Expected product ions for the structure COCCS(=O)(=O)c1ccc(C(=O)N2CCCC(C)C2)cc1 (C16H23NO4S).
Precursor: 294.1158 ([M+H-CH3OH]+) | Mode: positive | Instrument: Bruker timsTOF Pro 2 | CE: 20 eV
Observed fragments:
Abundant (> 30 %) at m/z 86.097 [C5H12N+], 132.103, 135.027 [C8H7S+], 248.111 [C14H18NOS+].
Less abundant (5–30 %) at m/z 137.024, 294.116 [C15H20NO3S+].
Low abundance (≤ 5 %) at m/z 276.105 [C15H18NO2S+].
Collision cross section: 162.0
